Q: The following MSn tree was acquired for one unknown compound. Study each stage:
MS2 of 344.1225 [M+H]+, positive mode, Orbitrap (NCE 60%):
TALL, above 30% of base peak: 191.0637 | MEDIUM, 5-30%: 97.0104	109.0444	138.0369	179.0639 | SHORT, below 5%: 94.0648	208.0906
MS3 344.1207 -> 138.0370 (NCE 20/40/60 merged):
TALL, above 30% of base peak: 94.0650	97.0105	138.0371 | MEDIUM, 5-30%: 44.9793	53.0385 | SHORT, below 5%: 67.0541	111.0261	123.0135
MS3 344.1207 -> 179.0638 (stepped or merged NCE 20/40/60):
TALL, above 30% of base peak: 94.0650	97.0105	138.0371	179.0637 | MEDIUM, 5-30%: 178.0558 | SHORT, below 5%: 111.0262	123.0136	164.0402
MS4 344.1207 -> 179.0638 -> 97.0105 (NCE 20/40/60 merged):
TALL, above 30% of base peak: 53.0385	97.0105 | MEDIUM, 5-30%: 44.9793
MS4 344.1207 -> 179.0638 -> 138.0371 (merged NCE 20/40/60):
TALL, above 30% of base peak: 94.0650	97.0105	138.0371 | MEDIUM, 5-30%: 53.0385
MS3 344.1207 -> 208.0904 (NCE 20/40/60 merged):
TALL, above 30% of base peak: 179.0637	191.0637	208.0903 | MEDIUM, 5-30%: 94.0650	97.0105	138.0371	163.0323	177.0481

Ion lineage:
C18H19FN3OS+ -(C9H8FNO)-> C9H11N2S+ -(C2H3N)-> C7H8NS+
C18H19FN3OS+ -(C8H5FO)-> C10H14N3S+
Proposed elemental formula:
C18H18FN3OS
Give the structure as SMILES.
Cn1cc(-c2cccs2)nc1CCNC(=O)Cc1ccc(F)cc1
